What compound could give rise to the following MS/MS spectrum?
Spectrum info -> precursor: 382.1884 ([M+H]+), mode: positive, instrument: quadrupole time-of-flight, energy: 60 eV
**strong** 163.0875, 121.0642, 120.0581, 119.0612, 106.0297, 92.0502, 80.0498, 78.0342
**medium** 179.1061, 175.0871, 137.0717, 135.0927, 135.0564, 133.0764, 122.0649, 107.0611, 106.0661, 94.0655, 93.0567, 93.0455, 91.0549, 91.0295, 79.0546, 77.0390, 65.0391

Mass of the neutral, [M+H]+ basis: 382.1884 - 1.0073 = 381.1811 Da
Only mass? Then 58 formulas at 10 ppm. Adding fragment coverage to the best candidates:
C20H23N5O3 +2.7 ppm, 98%
C11H28N9O2PS -3.4 ppm, 100%
C15H23F4N5O2 +6.1 ppm, 100%
C17H27N5O3S -6.1 ppm, 100%
Result: C20H23N5O3 (+2.7 ppm, RDBE 12). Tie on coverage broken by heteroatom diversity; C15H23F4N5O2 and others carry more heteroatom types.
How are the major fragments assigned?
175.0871 C10H11N2O+, loss of C10H13N3O2
163.0875 C9H11N2O+, loss of C11H13N3O2
120.0581 C6H6N3+, loss of C14H18N2O3
119.0612 C7H7N2+, loss of C13H17N3O3
106.0297 C6H4NO+, loss of C14H20N4O2
80.0498 C5H6N+, loss of C15H18N4O3
78.0342 C5H4N+, loss of C15H20N4O3
Matched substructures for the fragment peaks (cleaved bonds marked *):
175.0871 *c1cc(C(C)C)nc2onc(C)c12
163.0875 *c1ccc(N2CCOCC2)cn1
80.0498 *c1ccc(*)nc1
78.0342 *c1ccc(*)nc1
Structure: N(C(=O)c1cc(C(C)C)nc2onc(C)c12)c1ccc(N2CCOCC2)cn1 (C20H23N5O3).
